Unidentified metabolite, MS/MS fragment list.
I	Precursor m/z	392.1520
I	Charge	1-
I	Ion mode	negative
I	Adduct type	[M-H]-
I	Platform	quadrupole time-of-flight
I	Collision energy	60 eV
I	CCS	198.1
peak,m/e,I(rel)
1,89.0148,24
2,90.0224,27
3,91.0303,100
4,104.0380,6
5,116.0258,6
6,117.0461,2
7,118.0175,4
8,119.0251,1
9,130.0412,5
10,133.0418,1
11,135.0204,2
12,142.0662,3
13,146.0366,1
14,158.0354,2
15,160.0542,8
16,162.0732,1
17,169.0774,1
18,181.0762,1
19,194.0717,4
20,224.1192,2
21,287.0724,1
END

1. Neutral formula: C21H20FN5O2
2. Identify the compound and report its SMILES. N#Cc1ccc(C(=O)N2CCOCC2c2c(C)nn(-c3ccccc3F)c2C)[nH]1
